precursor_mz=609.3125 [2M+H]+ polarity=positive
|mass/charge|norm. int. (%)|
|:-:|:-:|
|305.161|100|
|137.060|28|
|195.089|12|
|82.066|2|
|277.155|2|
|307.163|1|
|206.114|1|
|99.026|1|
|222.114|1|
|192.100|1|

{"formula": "C15H20N4O3", "precursor_ion": "C30H41N8O6+", "fragments": "305.161 C15H21N4O3+; 195.089 C8H11N4O2+; 137.060 C8H9O2+", "rdbe": "8", "smiles": "n1nccn1CC1(O)CCN(C(=O)c2cc(C)c(CC)o2)C1", "instrument": "Bruker timsTOF Pro 2", "collision_energy": "stepped 20/40/60 eV", "ccs": "233.2"}
